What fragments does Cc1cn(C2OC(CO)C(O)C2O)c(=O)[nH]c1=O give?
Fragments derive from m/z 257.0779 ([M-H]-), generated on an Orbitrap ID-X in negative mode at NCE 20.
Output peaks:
41.998 91 CNO-
124.040 82 C6H6NO2-
125.035 83 C5H5N2O2-
142.051 9
167.046 57 C7H7N2O3-
214.072 11 C9H12NO5-
257.078 100 C10H13N2O6-
